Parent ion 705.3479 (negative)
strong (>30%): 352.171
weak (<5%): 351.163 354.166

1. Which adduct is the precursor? [2M-H]-
2. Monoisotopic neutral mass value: 353.1773
3. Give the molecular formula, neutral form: C17H27N3O3S
4. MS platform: Bruker timsTOF Pro 2
5. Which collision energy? 20 eV
6. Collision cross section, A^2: 273.5
